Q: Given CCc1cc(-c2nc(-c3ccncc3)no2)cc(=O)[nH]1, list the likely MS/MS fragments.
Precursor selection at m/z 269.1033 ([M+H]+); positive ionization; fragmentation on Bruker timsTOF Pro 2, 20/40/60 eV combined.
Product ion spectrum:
# less abundant (5-30%)
79.0417 [C5H5N+]	105.0451
# abundant (above 30% of base peak)
121.0402	269.1039 [C14H13N4O2+]
